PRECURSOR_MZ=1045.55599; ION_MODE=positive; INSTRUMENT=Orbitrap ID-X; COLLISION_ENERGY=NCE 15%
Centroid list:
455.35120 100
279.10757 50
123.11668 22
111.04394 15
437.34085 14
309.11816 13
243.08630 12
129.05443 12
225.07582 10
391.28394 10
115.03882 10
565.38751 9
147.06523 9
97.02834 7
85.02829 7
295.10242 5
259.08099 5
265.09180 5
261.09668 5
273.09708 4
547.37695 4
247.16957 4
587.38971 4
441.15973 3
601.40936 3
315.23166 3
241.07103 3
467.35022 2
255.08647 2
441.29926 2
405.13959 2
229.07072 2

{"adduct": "[M+H]+", "neutral_mass": "1044.5505", "formula": "C52H84O21", "np_class": "Terpenoids; Triterpenoids; Dammarane and Protostane triterpenoids", "smiles": "CC(C)=CC1CC(C)(O)C2C3CCC4C5(C)CCC(OC6OCC(O)C(OC7OC(CO)C(O)C(O)C7OC7OCC(O)C(O)C7O)C6OC6OC(C)C(O)C(O)C6O)C(C)(C)C5CCC4(C)C34COC2(C4)O1", "name": "Jujuboside B", "main_genus": "Ziziphus"}
